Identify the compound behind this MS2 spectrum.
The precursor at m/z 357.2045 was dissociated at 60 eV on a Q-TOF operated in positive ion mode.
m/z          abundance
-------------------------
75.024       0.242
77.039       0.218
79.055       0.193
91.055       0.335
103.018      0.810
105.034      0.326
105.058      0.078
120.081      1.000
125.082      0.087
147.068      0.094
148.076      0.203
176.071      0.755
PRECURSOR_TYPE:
[M+H]+
Monoisotopic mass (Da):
356.1961
The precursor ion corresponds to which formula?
C18H25N6O2+
Assigned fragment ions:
176.071 C10H10NO2+; 120.081 C8H10N+; 103.018 C7H3O+
Peak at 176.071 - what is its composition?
C10H10NO2+
Neutral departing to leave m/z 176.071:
C8H15N5
Can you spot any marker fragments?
105.034 = benzoyl, 77.039 = phenyl
MolecularFormula:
C18H24N6O2
Rings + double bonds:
10
Which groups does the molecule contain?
amide, benzene ring, piperidine
Tentative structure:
c1cc(C(=O)N(C)C)ccc1C(=O)N1CCC(c2nc(N)n(C)n2)CC1
